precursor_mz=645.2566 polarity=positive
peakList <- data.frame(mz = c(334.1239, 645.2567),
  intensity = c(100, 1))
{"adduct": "[2M+Na]+", "neutral_mass": "311.1333", "formula": "C16H19F2NO3", "instrument": "Bruker timsTOF Pro 2", "collision_energy": "20 eV", "ccs": "248.7"}
